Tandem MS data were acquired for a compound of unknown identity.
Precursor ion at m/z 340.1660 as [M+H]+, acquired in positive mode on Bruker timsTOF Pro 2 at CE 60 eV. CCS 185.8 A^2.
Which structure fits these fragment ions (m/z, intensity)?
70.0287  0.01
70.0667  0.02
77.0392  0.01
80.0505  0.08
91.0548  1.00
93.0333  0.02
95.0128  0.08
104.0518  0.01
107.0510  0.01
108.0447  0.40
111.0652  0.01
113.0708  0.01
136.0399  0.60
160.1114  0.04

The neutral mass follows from [M+H]+ as 340.1660 - 1.0073 = 339.1587 Da.
Exam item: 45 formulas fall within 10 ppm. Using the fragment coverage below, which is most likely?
C12H21N9OS -0.7 ppm, 100%
C19H21N3O3 +1.3 ppm, 99%
C9H19F2N9O3 +2.5 ppm, 100%
C14H22ClN7O +3.8 ppm, 100%
C13H22N7O2P +4.3 ppm, 100%
Equal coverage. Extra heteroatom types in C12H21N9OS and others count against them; C19H21N3O3 stands (+1.3 ppm, RDBE 11).
Main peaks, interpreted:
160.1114 C11H14N+, loss of C8H8N2O3
136.0399 C7H6NO2+, loss of C12H16N2O
108.0447 C6H6NO+, loss of C13H16N2O2
95.0128 C5H3O2+, loss of C14H19N3O
91.0548 C7H7+, loss of C12H15N3O3; benzyl/tropylium
80.0505 C5H6N+, loss of C14H16N2O3
Hence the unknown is Cc1nc(O)ccc1C(=O)NC1CCCN(Cc2ccccc2)C1=O, corresponding to C19H21N3O3.
